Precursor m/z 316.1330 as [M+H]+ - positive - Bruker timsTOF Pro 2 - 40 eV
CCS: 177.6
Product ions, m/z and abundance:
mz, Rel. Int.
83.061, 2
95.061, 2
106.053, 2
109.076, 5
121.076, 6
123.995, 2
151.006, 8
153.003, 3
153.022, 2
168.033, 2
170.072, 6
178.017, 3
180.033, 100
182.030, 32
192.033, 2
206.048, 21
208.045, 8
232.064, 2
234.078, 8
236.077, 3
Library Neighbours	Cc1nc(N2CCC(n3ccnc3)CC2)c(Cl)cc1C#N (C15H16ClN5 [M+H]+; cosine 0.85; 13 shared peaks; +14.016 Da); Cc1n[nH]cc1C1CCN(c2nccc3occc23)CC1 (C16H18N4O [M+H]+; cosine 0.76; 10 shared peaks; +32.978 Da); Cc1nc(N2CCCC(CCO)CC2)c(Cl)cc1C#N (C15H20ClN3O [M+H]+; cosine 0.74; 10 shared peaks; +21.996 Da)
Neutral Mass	315.1251
Formula	C16H18ClN5
Smiles	Cc1nc(N2CCC(c3cnn(C)c3)CC2)c(Cl)cc1C#N
